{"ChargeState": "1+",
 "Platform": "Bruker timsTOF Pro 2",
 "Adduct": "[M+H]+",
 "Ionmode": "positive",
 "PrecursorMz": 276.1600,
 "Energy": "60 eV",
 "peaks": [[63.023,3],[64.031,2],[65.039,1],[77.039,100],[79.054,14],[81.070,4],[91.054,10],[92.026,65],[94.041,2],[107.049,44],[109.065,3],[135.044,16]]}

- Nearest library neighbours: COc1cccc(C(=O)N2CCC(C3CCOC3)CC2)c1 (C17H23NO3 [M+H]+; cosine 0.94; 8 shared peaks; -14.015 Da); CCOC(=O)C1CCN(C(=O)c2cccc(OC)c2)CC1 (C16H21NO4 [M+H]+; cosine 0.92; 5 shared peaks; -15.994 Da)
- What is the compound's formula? C16H21NO3
- MS2 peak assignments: 135.044 C8H7O2+; 107.049 C7H7O+; 92.026 C6H4O+; 91.054 C7H7+; 81.070 C6H9+; 79.054 C6H7+; 77.039 C6H5+
- Any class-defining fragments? 135.044 = methylenedioxybenzyl or methoxybenzoyl, 77.039 = phenyl
- Functional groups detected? amide; methoxy; benzene ring
- Predicted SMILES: COc1cccc(C(=O)NCC2CC23CCOCC3)c1
